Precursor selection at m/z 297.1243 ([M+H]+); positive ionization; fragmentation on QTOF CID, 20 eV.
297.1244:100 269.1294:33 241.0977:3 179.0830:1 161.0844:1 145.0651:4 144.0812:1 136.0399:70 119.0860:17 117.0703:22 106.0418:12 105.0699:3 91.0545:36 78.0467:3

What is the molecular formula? C17H16N2O3. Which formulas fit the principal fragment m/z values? 269.1294 C16H17N2O2+, 145.0651 C10H9O+, 136.0399 C7H6NO2+, 119.0860 C9H11+, 117.0703 C9H9+, 106.0418 C7H6O+, 91.0545 C7H7+. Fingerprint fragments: 91.0545 = benzyl/tropylium. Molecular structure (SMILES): O=C(NCc1ccc([N+](=O)[O-])cc1)C1(c2ccccc2)CC1.
